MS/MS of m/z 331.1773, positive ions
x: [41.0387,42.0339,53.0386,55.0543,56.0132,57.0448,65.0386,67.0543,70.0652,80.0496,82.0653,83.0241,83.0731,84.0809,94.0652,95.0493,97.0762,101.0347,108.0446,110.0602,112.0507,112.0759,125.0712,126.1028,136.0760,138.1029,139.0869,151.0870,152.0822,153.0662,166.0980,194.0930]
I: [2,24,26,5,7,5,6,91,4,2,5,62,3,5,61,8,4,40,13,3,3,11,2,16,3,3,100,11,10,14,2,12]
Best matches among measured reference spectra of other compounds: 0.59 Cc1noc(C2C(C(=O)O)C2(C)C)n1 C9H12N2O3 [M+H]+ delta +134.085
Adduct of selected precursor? [M+H]+
Which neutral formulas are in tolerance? C9H24ClFN8O2 (+1.7 ppm), C17H22N4O3 (+2.5 ppm), C15H19FN8 (-5.0 ppm); 19 CHNOPSFCl formulas within 5 ppm
Which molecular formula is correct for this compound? C17H22N4O3
Which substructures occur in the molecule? urea; benzene ring; piperidine
Which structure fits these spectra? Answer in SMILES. CCOc1ccc(NC(=O)N2CCCC(c3nnc(C)o3)C2)cc1
Instrument: Orbitrap ID-X
Energy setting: NCE 60
